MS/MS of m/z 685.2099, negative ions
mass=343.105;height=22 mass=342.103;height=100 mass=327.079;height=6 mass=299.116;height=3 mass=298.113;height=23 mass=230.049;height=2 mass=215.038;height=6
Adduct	[2M-H]-
Neutral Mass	343.1090
Formula	C15H21NO6S
Groups	carboxylic acid; methoxy; sulfonamide; benzene ring; piperidine
Smiles	COc1cc(S(=O)(=O)N2CCC(C(=O)O)CC2)c(OC)cc1C
Instrument	Bruker timsTOF Pro 2
Collision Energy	20/40/60 eV combined
Ccs	242.1
